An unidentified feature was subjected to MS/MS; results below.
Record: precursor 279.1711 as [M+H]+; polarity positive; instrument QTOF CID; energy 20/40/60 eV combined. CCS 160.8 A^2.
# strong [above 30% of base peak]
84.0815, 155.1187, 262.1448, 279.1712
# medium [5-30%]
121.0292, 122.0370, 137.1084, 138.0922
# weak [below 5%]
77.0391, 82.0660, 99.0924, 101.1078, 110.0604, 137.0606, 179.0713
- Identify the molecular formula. C15H22N2O3
- Give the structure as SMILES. c1(OC)ccccc1OCCC(=O)N1CCCC(N)C1
